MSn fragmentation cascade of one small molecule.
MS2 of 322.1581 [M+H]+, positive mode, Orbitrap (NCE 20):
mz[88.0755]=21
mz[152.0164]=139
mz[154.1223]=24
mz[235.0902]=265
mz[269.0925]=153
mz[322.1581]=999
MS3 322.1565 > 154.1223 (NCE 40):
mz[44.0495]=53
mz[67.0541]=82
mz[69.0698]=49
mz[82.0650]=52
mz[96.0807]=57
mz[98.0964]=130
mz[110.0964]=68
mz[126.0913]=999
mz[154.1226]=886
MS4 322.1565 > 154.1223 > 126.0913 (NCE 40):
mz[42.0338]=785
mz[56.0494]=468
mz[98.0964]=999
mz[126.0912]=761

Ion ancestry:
C16H24N3O2S+ -(C7H8N2OS)-> C9H16NO+ -(C2H4)-> C7H12NO+
Empirical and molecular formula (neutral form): C16H23N3O2S. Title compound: 2-(methylsulfanyl)-N-{[1-(morpholin-4-yl)cyclobutyl]methyl}pyridine-3-carboxamide. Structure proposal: CSc1ncccc1C(=O)NCC1(N2CCOCC2)CCC1.
